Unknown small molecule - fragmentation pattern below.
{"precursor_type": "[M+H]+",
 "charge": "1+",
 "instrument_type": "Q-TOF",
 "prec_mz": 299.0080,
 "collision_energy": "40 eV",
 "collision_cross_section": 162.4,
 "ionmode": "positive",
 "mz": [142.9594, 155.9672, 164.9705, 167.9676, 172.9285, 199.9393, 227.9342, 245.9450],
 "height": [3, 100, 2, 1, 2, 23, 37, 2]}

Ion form [M+H]+; neutral M computed as 299.0080 - 1.0073 = 298.0007.
Considering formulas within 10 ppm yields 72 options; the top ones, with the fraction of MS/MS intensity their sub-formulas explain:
C7H8F2N4O3S2 +0.5 ppm, 98%
C8H8ClFN2O7 +1.1 ppm, 95%
C12H11ClN2OS2 +2.0 ppm, 99%
C11H11N2O2PS2 +2.6 ppm, 100%
No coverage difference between C12H11ClN2OS2 and C11H11N2O2PS2 was observed; formula = C12H11ClN2OS2 (+2.0 ppm, RDBE 8).
Taking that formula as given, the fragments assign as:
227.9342 C8H3ClNOS2+, loss of C4H9N
199.9393 C7H3ClNS2+, loss of C5H9NO
Answer: C12H11ClN2OS2, CN(C(=O)c1csc(-c2ccc(Cl)s2)n1)C1CC1
